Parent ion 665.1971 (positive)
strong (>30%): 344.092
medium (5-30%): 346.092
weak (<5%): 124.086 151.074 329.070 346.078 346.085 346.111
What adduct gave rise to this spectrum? [2M+Na]+
Molecular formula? C16H19NO4S
Report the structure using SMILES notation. C(O)CN(Cc1cc(OC)ccc1OC)C(=O)c1ccsc1
MS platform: Bruker timsTOF Pro 2
Collision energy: 60 eV
Collision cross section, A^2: 251.4
